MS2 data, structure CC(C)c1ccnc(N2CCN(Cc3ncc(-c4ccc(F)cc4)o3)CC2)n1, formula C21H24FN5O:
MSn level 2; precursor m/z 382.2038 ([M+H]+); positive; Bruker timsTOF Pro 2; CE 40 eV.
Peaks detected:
82.0654:9[C5H8N+] 101.0387:4 121.0452:99 138.1030:23[C7H12N3+] 149.0953:4 162.1027:4[C9H12N3+] 164.1186:100[C9H14N3+] 176.0511:54[C10H7FNO+] 188.1190:8 190.1344:87[C11H16N3+] 204.1372:5 219.1609:84[C12H19N4+]
Collision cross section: 204.3
